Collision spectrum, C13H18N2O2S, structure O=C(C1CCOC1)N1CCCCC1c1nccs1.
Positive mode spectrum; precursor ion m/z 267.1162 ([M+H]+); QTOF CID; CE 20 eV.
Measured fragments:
DOMINANT [> 30 %] | 169.0801 [C8H13N2S+]	267.1166 [C13H19N2O2S+]	84.0810 [C5H10N+]
INTERMEDIATE [5–30 %] | 86.0061 [C3H4NS+]	182.1179 [C10H16NO2+]	70.0655 [C4H8N+]	152.0540 [C8H10NS+]	184.0446
Collision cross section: 155.5
